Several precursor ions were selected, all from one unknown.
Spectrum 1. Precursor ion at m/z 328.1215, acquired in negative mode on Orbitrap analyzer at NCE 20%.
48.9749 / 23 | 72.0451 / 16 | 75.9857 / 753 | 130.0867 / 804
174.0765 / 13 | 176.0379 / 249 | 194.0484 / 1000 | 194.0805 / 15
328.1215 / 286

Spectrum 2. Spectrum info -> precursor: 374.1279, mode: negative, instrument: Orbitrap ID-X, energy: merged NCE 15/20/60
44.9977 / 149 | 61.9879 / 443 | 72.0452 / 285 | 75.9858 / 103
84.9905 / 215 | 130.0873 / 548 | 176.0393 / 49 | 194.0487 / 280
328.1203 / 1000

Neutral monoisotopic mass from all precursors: 329.1288 from 328.1215 as [M-H]-, 329.1297 from 374.1279 as [M+HCOO]-.
FORMULA: C15H23NO5S
FRAGMENTS: from the [M-H]- precursor, 194.0484 C6H12NO4S-, 176.0379 C6H10NO3S-, 130.0867 C6H12NO2-, 75.9857 CH2NOS-
SMILES: COc1ccc(CCS(=O)(=O)NCC2(O)CCOCC2)cc1
